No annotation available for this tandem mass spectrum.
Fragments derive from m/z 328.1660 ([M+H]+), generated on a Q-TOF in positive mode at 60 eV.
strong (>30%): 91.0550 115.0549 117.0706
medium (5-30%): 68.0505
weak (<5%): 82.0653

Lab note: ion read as [M+H]+, so M = 328.1660 - 1.0073 = 327.1587 Da.
36 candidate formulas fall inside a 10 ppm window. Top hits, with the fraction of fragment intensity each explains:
C18H21N3O3 +1.3 ppm, 100%
C16H18FN7 -6.3 ppm, 100%
C18H21F4N -7.0 ppm, 100%
C14H17N9O +9.5 ppm, 100%
Fragment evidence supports C18H21N3O3 and C16H18FN7 equally; accepted formula C18H21N3O3 at +1.3 ppm with RDBE 10.
Product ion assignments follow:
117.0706 C9H9+, loss of C9H13N3O3
115.0549 C9H7+, loss of C9H15N3O3
91.0550 C7H7+, loss of C11H15N3O3; benzyl/tropylium
82.0653 C5H8N+, loss of C13H14N2O3
68.0505 C4H6N+, loss of C14H16N2O3
Our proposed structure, Cc1noc(C)c1CN(C)C(=O)C(=O)NC1CCc2ccccc21, matches the formula C18H21N3O3.
